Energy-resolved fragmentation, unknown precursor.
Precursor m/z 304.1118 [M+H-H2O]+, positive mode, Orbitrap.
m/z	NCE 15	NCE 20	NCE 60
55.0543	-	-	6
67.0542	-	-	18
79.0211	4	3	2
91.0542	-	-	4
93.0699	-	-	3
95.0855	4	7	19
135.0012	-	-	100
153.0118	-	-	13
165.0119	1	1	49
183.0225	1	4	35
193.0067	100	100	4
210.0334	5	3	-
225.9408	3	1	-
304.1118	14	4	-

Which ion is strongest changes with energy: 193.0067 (C8H5N2O2S+) at the low end, 135.0012 (C6H3N2S+) at the high end.
Q: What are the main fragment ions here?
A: 193.0067 C8H5N2O2S+; 165.0119 C7H5N2OS+; 153.0118 C6H5N2OS+; 135.0012 C6H3N2S+; 95.0855 C7H11+; 67.0542 C5H7+
Q: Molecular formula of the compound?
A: C15H19N3O3S
Q: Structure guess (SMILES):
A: c1csc2ncn(CC(=O)NCC3(O)CCCCC3)c(=O)c12
